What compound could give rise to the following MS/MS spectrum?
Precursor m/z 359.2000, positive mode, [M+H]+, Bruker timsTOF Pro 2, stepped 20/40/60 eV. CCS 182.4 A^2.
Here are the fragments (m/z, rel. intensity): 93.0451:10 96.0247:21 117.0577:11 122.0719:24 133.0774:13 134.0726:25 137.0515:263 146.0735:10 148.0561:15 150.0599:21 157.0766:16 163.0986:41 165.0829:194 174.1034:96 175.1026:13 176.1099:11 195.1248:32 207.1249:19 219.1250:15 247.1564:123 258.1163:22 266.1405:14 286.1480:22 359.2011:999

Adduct [M+H]+ -> M = 359.2000 - 1.0073 = 358.1927 Da
Note: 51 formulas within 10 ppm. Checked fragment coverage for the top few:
C15H24F2N6O2 -0.4 ppm, 88%
C16H28FN4O2P -1.9 ppm, 90%
C18H23FN6O +2.8 ppm, 96%
C18H31FN2S2 +4.1 ppm, 65%
C15H27FN6OS -6.7 ppm, 89%
Looks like C18H23FN6O is the answer: fragments fit, +2.8 ppm, RDBE 10.
Top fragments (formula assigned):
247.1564 C13H19N4O+, loss of C5H5FN2
195.1248 C9H15N4O+, loss of C9H9FN2
165.0829 C9H10FN2+, loss of C9H14N4O
137.0515 C7H6FN2+, loss of C11H18N4O
Observed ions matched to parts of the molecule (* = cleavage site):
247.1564 *C1CCN(c2nc(C(=O)N(C)C)nc(C)c2C)C1
195.1248 *N(*)c1nc(C(=O)N(C)C)nc(C)c1C
165.0829 *CCC(C*)Nc1ncccc1F
The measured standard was 4-[(3R)-3-[(3-fluoropyridin-2-yl)amino]pyrrolidin-1-yl]-N,N,5,6-tetramethylpyrimidine-2-carboxamide (C18H23FN6O), SMILES N(C)(C)C(=O)c1nc(C)c(C)c(N2CCC(Nc3ncccc3F)C2)n1.
